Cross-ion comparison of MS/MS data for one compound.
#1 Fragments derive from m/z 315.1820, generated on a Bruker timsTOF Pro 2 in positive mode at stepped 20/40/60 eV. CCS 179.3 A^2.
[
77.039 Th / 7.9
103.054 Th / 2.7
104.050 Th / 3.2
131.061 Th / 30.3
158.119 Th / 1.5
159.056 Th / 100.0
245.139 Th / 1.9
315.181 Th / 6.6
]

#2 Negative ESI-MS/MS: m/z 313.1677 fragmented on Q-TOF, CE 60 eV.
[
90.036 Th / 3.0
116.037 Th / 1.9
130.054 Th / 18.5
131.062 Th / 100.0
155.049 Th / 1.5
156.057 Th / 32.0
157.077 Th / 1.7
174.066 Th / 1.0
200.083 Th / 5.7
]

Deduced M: 314.1747 from 315.1820 as [M+H]+; 314.1750 from 313.1677 as [M-H]-.
- Provide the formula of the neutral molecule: C17H22N4O2
- Fragment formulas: from the [M+H]+ precursor, 159.056 C9H7N2O+, 131.061 C8H7N2+, 104.050 C7H6N+, 77.039 C6H5+
- SMILES: Cc1c(C(=O)NC2CCN(C(=O)C(C)C)C2)ccc2[nH]ncc12
